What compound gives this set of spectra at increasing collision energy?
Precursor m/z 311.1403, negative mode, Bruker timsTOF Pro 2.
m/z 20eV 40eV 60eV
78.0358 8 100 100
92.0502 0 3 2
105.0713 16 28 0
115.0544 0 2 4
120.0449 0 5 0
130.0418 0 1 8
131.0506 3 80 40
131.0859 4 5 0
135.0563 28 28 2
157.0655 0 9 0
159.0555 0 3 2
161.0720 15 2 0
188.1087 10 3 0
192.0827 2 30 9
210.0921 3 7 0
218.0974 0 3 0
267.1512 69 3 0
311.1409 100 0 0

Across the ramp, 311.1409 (C18H19N2O3-) is the base peak at the low end and 78.0358 (C5H4N-) at the high end.
ADDUCT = [M-H]-
FORMULA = C18H20N2O3
SMILES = Cc1ccccc1CC(C)N(C)C(=O)c1ccnc(C(=O)O)c1
